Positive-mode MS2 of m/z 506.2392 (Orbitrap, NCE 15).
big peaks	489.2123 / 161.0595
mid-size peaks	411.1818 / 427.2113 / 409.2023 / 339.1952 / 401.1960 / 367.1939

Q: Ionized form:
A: [M+NH4]+
Q: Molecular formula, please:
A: C26H32O9
Q: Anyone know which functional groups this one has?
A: lactone; ketone; alcohol; furan; epoxide
Q: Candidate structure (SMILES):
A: CC1(C)OC(=O)CC(O)C2(C)C1CC(=O)C1(C)C2C(O)CC2(C)C(c3ccoc3)OC(=O)C3OC321
Q: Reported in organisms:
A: Clausena excavata
